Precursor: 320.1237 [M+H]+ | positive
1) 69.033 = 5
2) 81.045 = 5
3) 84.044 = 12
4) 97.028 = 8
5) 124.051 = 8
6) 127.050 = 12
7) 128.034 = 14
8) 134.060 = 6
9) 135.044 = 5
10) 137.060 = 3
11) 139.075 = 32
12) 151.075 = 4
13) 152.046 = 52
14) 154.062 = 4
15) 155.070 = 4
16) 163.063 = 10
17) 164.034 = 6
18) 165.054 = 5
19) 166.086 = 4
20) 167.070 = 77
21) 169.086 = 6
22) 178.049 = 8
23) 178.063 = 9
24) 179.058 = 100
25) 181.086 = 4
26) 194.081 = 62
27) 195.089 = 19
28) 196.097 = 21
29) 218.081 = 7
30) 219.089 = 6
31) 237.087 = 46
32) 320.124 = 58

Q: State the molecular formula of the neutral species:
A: C15H17N3O5
Q: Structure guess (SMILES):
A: COc1cc(OC)c(OC)cc1C=NNC(=O)c1cc(C)on1
Q: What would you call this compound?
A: 5-methyl-N'-(2,4,5-trimethoxybenzylidene)-3-isoxazolecarbohydrazide
Q: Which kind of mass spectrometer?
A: Orbitrap ID-X
Q: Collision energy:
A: 30% (normalized)
